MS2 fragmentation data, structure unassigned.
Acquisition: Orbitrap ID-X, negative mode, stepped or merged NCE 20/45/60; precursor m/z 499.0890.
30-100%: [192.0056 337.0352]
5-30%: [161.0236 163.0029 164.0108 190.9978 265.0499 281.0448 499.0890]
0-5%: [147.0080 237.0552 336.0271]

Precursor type [M-H]-; M(neutral) = 499.0890 + 1.0073 = 500.0963 Da.
5 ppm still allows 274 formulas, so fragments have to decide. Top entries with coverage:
C25H24O7S2 -0.1 ppm, 100%
C17H20N6O10S +0.2 ppm, 100%
C15H14F2N10O8 -0.3 ppm, 100%
C24H20O12 +1.6 ppm, 100%
Coverage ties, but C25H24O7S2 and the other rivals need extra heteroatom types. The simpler C24H20O12 is right (+1.6 ppm; RDBE 15).
Explained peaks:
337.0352 C18H9O7-, loss of an anhydrohexose (C6H10O5)
192.0056 C9H4O5-, loss of C15H15O7
190.9978 C9H3O5-, loss of C15H16O7
164.0108 C8H4O4-, loss of C16H15O8
163.0029 C8H3O4-, loss of C16H16O8
The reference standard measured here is demethyldaphnoretin-7-O-glucoside, C24H20O12, O=c1ccc2ccc(Oc3cc4cc(O)c(OC5OC(CO)C(O)C(O)C5O)cc4oc3=O)cc2o1.
Name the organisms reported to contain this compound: Daphne oleoides
